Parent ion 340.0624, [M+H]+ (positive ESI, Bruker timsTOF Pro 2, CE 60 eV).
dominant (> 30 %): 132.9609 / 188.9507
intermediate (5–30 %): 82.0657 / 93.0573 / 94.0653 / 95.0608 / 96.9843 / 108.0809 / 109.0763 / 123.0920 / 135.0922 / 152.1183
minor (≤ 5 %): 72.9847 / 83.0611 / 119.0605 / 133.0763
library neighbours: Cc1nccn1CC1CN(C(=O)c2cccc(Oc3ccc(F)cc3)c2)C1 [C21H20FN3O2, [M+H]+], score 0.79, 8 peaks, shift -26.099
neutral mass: 339.0541
formula: C15H15Cl2N3O2
fragments: 188.9507 C7H3Cl2O2+, 132.9609 C5H3Cl2+, 123.0920 C7H11N2+, 95.0608 C5H7N2+, 94.0653 C6H8N+
rdbe: 9
smiles: Cn1cc(C2CCN(C(=O)c3c(O)cc(Cl)cc3Cl)C2)cn1
